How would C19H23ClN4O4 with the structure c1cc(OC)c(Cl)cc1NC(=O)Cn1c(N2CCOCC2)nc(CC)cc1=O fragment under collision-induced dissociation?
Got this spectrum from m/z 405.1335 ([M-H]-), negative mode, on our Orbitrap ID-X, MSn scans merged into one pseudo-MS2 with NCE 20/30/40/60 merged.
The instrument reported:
41.9984 | 0.096 CNO-
67.0301 | 0.401
139.0512 | 0.412
164.0827 | 0.371 C8H10N3O-
178.0984 | 0.132 C9H12N3O-
190.0983 | 0.195 C10H12N3O-
208.1089 | 1.000 C10H14N3O2-
405.1324 | 0.075 C19H22ClN4O4-
